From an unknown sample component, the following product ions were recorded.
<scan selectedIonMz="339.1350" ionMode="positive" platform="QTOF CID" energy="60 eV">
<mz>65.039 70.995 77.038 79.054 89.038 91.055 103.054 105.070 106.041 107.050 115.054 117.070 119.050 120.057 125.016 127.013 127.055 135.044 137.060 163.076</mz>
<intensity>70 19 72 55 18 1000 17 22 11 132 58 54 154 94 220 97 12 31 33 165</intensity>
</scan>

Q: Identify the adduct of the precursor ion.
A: [M+H]+
Q: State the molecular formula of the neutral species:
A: C19H18N2O4
Q: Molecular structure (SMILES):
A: N#Cc1ccccc1OCC(=O)NCCc1ccc2c(c1)OCCO2
